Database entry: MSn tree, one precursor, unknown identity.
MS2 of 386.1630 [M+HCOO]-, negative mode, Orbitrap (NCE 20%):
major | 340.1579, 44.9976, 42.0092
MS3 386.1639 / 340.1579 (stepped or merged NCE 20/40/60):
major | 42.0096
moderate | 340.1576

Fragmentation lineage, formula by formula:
C19H21FN5O3-, minus CH2O2 gives C18H19FN5O-
Question: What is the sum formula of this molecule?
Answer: C18H20FN5O
Question: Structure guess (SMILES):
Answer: CCCn1nnnc1NCc1ccccc1OCc1ccc(F)cc1
